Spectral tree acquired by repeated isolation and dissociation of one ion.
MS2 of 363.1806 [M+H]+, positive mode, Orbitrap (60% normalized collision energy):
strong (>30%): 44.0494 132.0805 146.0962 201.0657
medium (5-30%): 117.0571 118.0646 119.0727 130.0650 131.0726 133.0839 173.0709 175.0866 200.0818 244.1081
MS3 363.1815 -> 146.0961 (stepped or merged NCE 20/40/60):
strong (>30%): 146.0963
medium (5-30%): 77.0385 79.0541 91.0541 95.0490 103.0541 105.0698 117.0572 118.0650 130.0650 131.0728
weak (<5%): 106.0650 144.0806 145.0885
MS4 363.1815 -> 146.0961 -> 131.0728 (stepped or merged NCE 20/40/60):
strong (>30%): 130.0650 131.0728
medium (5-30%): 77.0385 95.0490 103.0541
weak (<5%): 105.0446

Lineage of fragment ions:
C21H23N4O2+ -(C11H11N3O2)-> C10H12N+ -(CH3)-> C9H9N+
Formula: C21H22N4O2
Smiles: Cn1c(=O)ccc2ccc(NC(=O)NCCN3CCc4ccccc43)cc21
